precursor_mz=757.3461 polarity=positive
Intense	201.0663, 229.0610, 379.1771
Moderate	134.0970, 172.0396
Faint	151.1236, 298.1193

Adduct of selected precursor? [2M+H]+. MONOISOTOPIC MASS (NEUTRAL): 378.1692. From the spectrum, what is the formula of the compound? C21H22N4O3. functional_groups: amide; benzene ring; pyridine; pyrrolidine. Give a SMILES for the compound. Cn1cccc1C1CCCN1C(=O)CNC(=O)c1cnc2ccccc2c1O. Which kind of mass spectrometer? Bruker timsTOF Pro 2. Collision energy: 20/40/60 eV combined. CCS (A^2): 262.1.
